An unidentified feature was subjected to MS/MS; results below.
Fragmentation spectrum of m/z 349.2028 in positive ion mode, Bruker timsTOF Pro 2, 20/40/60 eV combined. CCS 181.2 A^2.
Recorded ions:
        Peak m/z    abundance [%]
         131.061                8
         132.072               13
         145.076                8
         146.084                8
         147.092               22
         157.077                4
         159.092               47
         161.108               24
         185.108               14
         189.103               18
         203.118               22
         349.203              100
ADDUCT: [M+H]+
FORMULA: C21H24N4O
GROUPS: alcohol; benzene ring; imidazole
SMILES: CCc1nc2ccccc2n1CC(O)Cn1cnc2cc(C)c(C)cc21
